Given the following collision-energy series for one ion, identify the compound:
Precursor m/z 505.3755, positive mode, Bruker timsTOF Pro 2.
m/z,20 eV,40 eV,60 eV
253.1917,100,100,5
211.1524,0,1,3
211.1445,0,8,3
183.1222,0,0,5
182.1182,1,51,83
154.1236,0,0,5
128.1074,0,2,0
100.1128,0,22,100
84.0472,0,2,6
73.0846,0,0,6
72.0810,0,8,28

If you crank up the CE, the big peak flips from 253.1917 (C14H25N2O2+) to 100.1128 (C6H14N+).
Question: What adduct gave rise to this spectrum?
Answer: [2M+H]+
Question: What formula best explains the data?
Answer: C14H24N2O2
Question: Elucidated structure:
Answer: O=C(C1CC(=O)N(C(C)C)C1)N(CCC)C1CC1
